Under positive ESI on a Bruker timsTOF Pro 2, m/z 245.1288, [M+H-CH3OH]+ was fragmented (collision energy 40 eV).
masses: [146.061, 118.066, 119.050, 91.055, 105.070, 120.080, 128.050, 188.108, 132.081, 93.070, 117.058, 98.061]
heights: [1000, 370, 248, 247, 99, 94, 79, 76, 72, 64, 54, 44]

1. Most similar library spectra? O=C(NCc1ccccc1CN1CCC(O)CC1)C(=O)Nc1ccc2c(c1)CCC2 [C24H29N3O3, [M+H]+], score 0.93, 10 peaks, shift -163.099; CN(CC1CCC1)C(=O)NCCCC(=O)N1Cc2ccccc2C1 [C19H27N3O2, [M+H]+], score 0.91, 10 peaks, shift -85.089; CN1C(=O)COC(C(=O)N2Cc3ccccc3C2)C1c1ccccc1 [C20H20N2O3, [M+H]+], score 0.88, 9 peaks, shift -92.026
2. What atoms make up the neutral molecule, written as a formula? C15H20N2O3
3. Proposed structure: COCc1ccccc1CNC(=O)C1(C)CNC(=O)C1
4. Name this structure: N-{[2-(methoxymethyl)phenyl]methyl}-3-methyl-5-oxopyrrolidine-3-carboxamide
